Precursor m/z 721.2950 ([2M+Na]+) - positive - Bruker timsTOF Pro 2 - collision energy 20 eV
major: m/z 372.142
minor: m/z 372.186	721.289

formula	C18H23NO6
rdbe	8
